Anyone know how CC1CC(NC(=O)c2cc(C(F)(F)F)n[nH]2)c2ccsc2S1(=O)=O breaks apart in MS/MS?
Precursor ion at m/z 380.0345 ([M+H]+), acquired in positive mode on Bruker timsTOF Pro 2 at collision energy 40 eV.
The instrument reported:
strong (>30%): 135.027 [C8H7S+] 136.035 163.012 [C5H2F3N2O+]
medium (5-30%): 97.011 103.054 139.975 156.978 [C6H5OS2+] 180.038 [C5H5F3N3O+]
weak (<5%): 91.054 128.984 138.031 139.038
Ion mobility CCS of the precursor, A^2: 178.1
